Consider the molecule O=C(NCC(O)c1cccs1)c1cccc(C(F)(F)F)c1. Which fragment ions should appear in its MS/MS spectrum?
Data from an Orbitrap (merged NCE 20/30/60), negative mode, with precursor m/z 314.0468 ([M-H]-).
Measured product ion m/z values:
41.998:5 82.996:15 84.009:16 120.045:3 145.026:17 201.017:3 202.048:3 230.043:100 314.046:12
